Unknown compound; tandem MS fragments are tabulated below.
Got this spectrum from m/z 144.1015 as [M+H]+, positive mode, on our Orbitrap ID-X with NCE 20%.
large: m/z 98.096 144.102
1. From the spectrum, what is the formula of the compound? C7H13NO2
2. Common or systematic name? 1-Methylpiperidine-2-carboxylic acid
3. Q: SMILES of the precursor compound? CN1CCCCC1C(=O)O
